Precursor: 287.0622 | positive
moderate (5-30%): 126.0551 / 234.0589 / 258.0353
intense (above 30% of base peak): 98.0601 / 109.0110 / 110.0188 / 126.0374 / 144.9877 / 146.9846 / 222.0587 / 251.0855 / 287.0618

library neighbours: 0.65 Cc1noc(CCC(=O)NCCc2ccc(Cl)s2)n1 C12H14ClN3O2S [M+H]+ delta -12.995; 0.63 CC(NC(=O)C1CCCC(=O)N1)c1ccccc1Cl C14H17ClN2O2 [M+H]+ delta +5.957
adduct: [M+H]+
formula: C12H15ClN2O2S
smiles: O=C1CCC(C(=O)NCCc2ccc(Cl)s2)CN1
name: N-[2-(5-chlorothiophen-2-yl)ethyl]-6-oxopiperidine-3-carboxamide
instrument: Bruker timsTOF Pro 2
collision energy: stepped 20/40/60 eV
ccs: 156.6
